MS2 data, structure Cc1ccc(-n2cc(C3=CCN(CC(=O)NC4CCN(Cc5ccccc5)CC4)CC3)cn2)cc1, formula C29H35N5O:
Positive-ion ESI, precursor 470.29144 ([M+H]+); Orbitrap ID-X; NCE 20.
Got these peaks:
211.12318 29 C14H15N2+
223.12326 11 C15H15N2+
260.17575 100 C15H22N3O+
470.29199 9 C29H36N5O+
